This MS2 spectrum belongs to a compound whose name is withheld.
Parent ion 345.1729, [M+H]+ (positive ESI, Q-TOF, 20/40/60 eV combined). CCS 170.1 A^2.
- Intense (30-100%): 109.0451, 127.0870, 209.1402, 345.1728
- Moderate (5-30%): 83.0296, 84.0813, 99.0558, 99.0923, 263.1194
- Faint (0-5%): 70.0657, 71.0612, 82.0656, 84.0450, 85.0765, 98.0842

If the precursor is [M+H]+, then M = 345.1729 - 1.0073 = 344.1656 Da.
54 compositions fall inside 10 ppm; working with C18H21FN4O2 (+2.2 ppm; RDBE 10).
Sub-formulas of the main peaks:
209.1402 C10H17N4O+, loss of C8H5FO
127.0870 C6H11N2O+, loss of C12H11FN2O
109.0451 C7H6F+, loss of C11H16N4O2; fluorobenzyl
99.0923 C5H11N2+, loss of C13H11FN2O2
84.0813 C5H10N+, loss of C13H12FN3O2
Taken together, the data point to O=C(Cc1cccc(F)c1)N1CCCN(c2nc(C3CC3)no2)CC1 (C18H21FN4O2).
